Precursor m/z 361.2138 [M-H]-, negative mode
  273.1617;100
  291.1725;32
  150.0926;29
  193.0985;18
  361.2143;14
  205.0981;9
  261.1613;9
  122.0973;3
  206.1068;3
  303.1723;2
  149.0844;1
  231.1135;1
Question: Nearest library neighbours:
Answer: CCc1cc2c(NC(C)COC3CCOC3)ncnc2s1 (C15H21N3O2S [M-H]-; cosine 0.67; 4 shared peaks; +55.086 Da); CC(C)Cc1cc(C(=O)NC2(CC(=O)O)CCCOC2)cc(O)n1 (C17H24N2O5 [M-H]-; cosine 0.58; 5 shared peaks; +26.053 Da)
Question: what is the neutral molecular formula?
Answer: C20H30N2O4
Question: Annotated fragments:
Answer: 291.1725 C16H23N2O3-, 273.1617 C16H21N2O2-, 150.0926 C9H12NO-
Question: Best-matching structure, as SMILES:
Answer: C1(C)(O)CCOCC1C1CCCN1C(=O)c1cc(O)nc(CC(C)C)c1
Question: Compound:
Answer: 4-[2-(4-hydroxy-4-methyloxan-3-yl)pyrrolidine-1-carbonyl]-6-(2-methylpropyl)pyridin-2-ol
Question: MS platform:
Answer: Bruker timsTOF Pro 2
Question: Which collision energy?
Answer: 40 eV
Question: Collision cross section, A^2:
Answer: 196.7
